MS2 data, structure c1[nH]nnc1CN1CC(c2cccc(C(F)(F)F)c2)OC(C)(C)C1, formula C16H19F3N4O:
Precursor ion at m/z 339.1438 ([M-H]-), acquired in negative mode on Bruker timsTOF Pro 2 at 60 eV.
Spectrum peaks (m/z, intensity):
81.034,95%(C5H5O-) 140.051,20% 145.027,100%(C7H4F3-)
155.030,9% 160.057,9% 184.038,33%(C9H5F3N-)
187.037,8%(C9H6F3O-) 200.070,16%(C10H9F3N-)
Collision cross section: 186.7
